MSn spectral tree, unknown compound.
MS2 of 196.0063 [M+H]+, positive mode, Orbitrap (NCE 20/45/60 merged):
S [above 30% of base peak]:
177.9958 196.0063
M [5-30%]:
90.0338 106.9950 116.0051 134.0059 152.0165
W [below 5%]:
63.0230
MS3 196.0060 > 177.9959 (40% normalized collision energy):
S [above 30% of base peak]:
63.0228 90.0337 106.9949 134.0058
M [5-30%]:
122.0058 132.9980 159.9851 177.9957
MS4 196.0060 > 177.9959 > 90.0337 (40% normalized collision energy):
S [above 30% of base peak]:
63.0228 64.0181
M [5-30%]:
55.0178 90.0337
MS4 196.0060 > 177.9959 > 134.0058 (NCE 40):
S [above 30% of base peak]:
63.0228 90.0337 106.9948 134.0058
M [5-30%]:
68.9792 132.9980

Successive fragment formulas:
C8H6NO3S+ -(H2O)-> C8H4NO2S+ -(CO2)-> C7H4NS+
formula	C8H5NO3S
smiles	O=C(O)c1cc2cc[nH]c(=O)c2s1
